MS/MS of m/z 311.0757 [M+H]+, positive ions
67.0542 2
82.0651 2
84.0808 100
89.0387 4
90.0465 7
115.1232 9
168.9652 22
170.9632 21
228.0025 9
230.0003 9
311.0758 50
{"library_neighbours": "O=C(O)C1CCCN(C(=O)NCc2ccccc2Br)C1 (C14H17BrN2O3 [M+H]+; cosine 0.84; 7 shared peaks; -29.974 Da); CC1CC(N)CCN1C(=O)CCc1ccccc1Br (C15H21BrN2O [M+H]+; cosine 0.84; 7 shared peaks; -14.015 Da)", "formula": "C14H19BrN2O", "smiles": "CN(C(=O)Cc1ccccc1Br)C1CCNCC1", "instrument": "Bruker timsTOF Pro 2", "collision_energy": "stepped 20/40/60 eV", "ccs": "162.4"}
